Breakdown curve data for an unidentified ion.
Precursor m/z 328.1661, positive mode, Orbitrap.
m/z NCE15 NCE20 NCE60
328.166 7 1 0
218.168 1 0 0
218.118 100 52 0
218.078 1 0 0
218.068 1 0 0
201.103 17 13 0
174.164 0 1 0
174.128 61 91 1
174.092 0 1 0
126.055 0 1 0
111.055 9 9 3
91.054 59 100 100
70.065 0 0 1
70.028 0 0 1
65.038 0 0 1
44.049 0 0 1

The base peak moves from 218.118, C13H16NO2+, at the lowest energy to 91.054, C7H7+, at the highest.
{"adduct": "[M+H]+", "fragments": "218.118 C13H16NO2+, 174.128 C12H16N+, 91.054 C7H7+", "formula": "C18H21N3O3", "smiles": "Cc1nccc(OC2CCCN(C(=O)OCc3ccccc3)C2)n1"}
